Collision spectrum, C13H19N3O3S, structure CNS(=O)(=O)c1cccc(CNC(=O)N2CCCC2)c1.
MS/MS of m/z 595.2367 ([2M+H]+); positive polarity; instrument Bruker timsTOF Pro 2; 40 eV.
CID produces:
72.0819 (31, C4H10N+), 98.0610 (3, C5H8NO+), 148.0717 (5), 298.1223 (100, C13H20N3O3S+)
